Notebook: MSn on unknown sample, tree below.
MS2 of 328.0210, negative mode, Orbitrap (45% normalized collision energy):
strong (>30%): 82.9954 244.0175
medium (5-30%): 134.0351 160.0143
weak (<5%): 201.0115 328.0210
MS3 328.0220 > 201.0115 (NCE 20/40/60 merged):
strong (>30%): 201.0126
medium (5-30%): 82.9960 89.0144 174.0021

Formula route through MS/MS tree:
C15H10N3O2S2- -(C5H5NOS)-> C10H5N2OS-
In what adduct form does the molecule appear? [M-H]-. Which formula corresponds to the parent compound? C15H11N3O2S2. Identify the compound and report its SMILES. O=C(Nc1cccc(NC(=O)c2cccs2)n1)c1cccs1.
